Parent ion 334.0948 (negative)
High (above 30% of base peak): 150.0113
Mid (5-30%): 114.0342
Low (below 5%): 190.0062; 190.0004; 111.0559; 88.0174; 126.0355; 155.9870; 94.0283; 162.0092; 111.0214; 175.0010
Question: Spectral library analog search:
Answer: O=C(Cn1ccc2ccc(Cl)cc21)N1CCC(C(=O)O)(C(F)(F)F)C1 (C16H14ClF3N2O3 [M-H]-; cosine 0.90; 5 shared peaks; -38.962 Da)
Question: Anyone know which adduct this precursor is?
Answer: [M-H]-
Question: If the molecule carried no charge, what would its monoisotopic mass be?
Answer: 335.1037
Question: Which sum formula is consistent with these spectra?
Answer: C16H18ClN3O3
Question: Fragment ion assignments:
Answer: 190.0062 C10H5ClNO-, 150.0113 C8H5ClN-, 114.0342 C8H4N-
Question: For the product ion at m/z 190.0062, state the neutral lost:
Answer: C6H12N2O2
Question: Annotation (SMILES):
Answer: N1(C(=O)Cn2ccc3ccc(Cl)cc32)CC(OC)CC1C(N)=O
Question: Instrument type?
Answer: Bruker timsTOF Pro 2
Question: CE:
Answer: 60 eV
Question: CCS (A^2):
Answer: 190.9
